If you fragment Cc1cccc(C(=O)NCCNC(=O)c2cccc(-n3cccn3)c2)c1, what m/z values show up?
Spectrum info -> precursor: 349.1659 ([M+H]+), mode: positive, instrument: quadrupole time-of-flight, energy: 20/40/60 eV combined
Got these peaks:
Ion m/z,abundance,ion
119.0497,100,C8H7O+
91.0547,61,C7H7+
213.1142,52,C12H13N4+
214.1015,34,
171.0563,32,C10H7N2O+
161.1080,29,C10H13N2+
349.1672,27,C20H21N4O2+
143.0610,25,C9H7N2+
Ion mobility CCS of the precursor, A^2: 174.2
